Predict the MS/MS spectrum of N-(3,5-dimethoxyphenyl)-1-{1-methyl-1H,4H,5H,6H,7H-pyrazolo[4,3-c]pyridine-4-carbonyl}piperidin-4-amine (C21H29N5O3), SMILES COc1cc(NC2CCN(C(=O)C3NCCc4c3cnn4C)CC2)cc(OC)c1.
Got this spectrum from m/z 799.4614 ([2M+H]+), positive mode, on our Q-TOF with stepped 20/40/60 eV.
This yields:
400.2360	100 C21H30N5O3+
136.0884	51 C7H10N3+
237.1592	7 C13H21N2O2+
275.1405	6 C15H19N2O3+
Ion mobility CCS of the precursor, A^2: 282.7
